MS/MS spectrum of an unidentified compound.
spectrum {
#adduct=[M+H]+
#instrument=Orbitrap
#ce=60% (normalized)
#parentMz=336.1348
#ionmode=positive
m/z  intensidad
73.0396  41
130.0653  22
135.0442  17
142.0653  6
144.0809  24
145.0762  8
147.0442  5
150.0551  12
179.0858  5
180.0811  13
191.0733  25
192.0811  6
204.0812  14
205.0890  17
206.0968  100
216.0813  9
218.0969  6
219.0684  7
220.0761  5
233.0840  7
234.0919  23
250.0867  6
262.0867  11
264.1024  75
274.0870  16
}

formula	C19H17N3O3
smiles	NC(=O)C1Cc2c([nH]c3ccccc23)C(c2ccc3c(c2)OCO3)N1
